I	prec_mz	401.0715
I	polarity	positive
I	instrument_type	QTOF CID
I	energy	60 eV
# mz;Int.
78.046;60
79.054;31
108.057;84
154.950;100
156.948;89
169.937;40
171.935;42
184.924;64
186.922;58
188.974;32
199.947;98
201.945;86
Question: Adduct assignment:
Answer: [M+H]+
Question: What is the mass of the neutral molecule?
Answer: 400.0634
Question: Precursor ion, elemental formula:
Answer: C16H22BrN2O5+
Question: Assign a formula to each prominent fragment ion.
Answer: 199.947 C7H5BrO2+; 154.950 C6H4Br+; 108.057 C7H8O+
Question: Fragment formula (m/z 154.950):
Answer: C6H4Br+
Question: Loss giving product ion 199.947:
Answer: C9H17N2O3
Question: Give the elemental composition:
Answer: C16H21BrN2O5
Question: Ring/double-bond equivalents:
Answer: 7
Question: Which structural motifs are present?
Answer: amide; methoxy; carbamate; benzene ring; piperazine; aryl bromide
Question: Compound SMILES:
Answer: CCOC(=O)N1CCN(C(=O)c2cc(OC)c(Br)c(OC)c2)CC1
